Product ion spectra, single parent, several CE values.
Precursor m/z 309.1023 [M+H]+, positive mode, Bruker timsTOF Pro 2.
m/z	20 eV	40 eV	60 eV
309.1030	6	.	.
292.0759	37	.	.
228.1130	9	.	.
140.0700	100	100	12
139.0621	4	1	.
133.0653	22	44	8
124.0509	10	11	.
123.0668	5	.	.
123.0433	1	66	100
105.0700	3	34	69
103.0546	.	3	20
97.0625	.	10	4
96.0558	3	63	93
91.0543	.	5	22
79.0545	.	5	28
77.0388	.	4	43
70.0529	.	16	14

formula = C13H16N4O3S
smiles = Cc1ccc(C)c(S(=O)(=O)Nc2c(C(N)=O)n[nH]c2C)c1
